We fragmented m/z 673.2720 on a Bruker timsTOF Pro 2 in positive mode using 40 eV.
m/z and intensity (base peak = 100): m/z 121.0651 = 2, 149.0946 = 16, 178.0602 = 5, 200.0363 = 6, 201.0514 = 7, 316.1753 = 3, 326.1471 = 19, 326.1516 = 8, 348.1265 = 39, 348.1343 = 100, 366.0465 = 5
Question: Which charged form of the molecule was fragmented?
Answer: [2M+Na]+
Question: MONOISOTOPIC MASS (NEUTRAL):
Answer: 325.1426
Question: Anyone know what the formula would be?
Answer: C18H19N3O3
Question: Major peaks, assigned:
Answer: 178.0602 C8H8N3O2+
Question: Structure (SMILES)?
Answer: COc1ccccc1CC(C)OC(=O)c1cnc2c(c1)ncn2C
